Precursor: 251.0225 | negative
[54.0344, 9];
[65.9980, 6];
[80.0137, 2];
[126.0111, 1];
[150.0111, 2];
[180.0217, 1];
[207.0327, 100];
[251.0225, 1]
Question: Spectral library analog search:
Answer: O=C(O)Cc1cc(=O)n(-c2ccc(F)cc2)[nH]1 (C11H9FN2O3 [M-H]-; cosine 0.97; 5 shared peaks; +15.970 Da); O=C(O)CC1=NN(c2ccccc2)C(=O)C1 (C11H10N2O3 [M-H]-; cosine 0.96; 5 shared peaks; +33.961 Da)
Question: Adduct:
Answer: [M-H]-
Question: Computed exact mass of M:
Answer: 252.0302
Question: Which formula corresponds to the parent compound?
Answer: C11H9ClN2O3
Question: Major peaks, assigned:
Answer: 207.0327 C10H8ClN2O-; 65.9980 C3NO-; 54.0344 C3H4N-
Question: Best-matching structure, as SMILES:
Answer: O=C(O)CC1=NN(c2cccc(Cl)c2)C(=O)C1
Question: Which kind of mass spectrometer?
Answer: Orbitrap ID-X
Question: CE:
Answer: NCE 20%
